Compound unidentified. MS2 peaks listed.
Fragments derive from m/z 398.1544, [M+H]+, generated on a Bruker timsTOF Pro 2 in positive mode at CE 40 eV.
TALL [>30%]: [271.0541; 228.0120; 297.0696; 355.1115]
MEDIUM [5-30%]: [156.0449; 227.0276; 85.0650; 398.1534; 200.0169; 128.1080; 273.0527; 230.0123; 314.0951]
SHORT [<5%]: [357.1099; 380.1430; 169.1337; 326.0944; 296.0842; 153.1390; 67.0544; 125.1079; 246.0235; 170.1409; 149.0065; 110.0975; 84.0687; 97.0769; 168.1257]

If [M+H]+ is correct, the neutral compound is 398.1544 - 1.0073 = 397.1471 Da.
Within 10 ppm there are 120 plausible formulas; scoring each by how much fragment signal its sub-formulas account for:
C14H23N9OS2 +1.1 ppm, 85%
C13H25ClFN7O2S +2.1 ppm, 85%
C12H25FN7O3PS +2.5 ppm, 89%
C15H22F3N3O6 +2.7 ppm, 84%
C21H23N3O3S +2.8 ppm, 89%
Tie-break: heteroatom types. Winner C21H23N3O3S (+2.8 ppm, RDBE 12); runner-up C12H25FN7O3PS needs more element kinds.
Fragment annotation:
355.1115 C19H19N2O3S+, loss of C2H5N
297.0696 C16H13N2O2S+, loss of C5H11NO
271.0541 C14H11N2O2S+, loss of C7H13NO
228.0120 C12H6NO2S+, loss of C9H18N2O
227.0276 C12H7N2OS+, loss of C9H17NO2
200.0169 C11H6NOS+, loss of C10H18N2O2
85.0650 C5H9O+, loss of C16H15N3O2S
Portions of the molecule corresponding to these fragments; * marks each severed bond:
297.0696 *CCN(CC*)C(=O)c1csc(-c2cc3ccccc3o2)n1
228.0120 *C(=O)c1csc(-c2cc3ccccc3o2)n1
200.0169 *c1csc(-c2cc3ccccc3o2)n1
85.0650 *CC1CCCO1
Thus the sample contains 1-[2-(1-benzofuran-2-yl)-1,3-thiazole-4-carbonyl]-4-[(oxolan-2-yl)methyl]piperazine (C21H23N3O3S), drawn as O=C(c1csc(-c2cc3ccccc3o2)n1)N1CCN(CC2CCCO2)CC1.
